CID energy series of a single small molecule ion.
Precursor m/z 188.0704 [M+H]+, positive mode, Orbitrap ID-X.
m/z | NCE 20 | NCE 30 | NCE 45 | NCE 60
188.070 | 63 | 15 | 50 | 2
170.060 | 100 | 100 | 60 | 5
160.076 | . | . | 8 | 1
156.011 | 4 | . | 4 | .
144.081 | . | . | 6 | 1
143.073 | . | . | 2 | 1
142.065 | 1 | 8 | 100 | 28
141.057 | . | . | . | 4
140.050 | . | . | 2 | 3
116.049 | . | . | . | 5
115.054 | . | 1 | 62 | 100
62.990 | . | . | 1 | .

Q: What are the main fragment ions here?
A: 170.060 C11H8NO+, 142.065 C10H8N+
Q: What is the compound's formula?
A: C11H9NO2
Q: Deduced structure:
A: c1(C)ccc2cccc(C(=O)O)c2n1
